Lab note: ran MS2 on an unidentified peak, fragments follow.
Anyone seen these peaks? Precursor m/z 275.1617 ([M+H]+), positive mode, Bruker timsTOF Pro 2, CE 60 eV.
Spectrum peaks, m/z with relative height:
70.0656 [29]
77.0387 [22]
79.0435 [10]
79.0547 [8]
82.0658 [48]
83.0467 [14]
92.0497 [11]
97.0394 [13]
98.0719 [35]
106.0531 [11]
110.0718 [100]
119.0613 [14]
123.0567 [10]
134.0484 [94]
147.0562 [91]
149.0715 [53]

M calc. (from [M+H]+): 275.1617 - 1.0073 = 274.1544 Da
At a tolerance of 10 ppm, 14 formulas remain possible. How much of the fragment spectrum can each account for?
C13H18N6O +0.8 ppm, 98%
C10H19FN6O2 -3.4 ppm, 69%
C11H23N4O2P -5.2 ppm, 69%
C12H23ClN4O -5.9 ppm, 60%
Best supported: C13H18N6O, mass error +0.8 ppm, RDBE 8.
Proposed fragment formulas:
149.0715 C8H9N2O+, loss of C5H10N4
147.0562 C8H7N2O+, loss of C5H12N4
119.0613 C7H7N2+, loss of C6H12N4O
110.0718 C5H8N3+, loss of C8H11N3O
98.0719 C4H8N3+, loss of C9H11N3O
82.0658 C5H8N+, loss of C8H11N5O
70.0656 C4H8N+, loss of C9H11N5O; pyrrolinium (proline/pyrrolidine immonium)
Substructures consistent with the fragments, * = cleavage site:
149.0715 *CCCC(*)c1ccc(O)nn1
147.0562 *CCCC(*)c1ccc(O)nn1
110.0718 *Cc1n[nH]c(CC)n1
98.0719 *c1n[nH]c(CC)n1
The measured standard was 6-{1-[(5-ethyl-1H-1,2,4-triazol-3-yl)methyl]pyrrolidin-2-yl}pyridazin-3-ol (C13H18N6O), SMILES CCc1nc(CN2CCCC2c2ccc(O)nn2)n[nH]1.
Stereochemistry: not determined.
